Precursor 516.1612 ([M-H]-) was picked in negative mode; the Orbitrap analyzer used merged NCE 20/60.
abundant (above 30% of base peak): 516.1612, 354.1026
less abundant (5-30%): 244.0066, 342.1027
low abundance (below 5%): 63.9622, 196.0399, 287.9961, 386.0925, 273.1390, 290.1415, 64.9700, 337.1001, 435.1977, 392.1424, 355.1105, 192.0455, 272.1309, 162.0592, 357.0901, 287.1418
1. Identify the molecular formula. C25H31N3O5S2
2. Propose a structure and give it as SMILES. O=S(=O)(NC1CCCCC1)c1ccc2c(c1)C(=NO)c1cc(S(=O)(=O)NC3CCCCC3)ccc1-2
3. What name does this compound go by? FIN56
